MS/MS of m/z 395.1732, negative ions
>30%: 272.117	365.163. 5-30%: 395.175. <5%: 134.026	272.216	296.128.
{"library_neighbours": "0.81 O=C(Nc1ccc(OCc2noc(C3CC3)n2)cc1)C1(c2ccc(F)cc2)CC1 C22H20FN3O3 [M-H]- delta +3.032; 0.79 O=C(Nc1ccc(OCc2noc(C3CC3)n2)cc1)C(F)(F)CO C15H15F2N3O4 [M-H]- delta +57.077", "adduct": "[M-H]-", "candidate_formulas": "C21H24N4O4 (+1.8 ppm), C13H28F4N4O3S (-3.4 ppm), C19H21FN8O (-4.4 ppm), C10H25F4N8O2P (+7.7 ppm); 100 CHNOPSFCl formulas within 10 ppm", "formula": "C21H24N4O4", "fragments": "365.163 C20H21N4O3-; 134.026 C7H4NO2-", "neutral_losses": "CH2O (formaldehyde) to 365.163", "smiles": "C1CC1CN1CC(C(=O)Nc2ccc(OCc3noc(C4CC4)n3)cc2)CC1=O", "instrument": "Bruker timsTOF Pro 2", "collision_energy": "20 eV", "ccs": "208.2"}
